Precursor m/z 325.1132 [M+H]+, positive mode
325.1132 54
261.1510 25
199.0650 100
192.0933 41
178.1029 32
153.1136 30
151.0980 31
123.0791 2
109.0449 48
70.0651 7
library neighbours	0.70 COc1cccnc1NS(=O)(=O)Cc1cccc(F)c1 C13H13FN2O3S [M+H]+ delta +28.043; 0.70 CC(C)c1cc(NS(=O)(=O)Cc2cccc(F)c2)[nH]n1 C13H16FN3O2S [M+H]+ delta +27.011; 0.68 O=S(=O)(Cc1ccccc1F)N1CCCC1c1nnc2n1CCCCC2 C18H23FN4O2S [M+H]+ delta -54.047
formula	C14H17FN4O2S
precursor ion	C14H18FN4O2S+
fragments	199.0650 C7H11N4OS+, 151.0980 C7H11N4+, 109.0449 C7H6F+
smiles	Cc1nc(C2CCCN2S(=O)(=O)Cc2cccc(F)c2)n[nH]1
name	3-{1-[(3-FLUOROPHENYL)METHANESULFONYL]PYRROLIDIN-2-YL}-5-METHYL-4H-1,2,4-TRIAZOLE
instrument	Orbitrap ID-X
collision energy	NCE 20
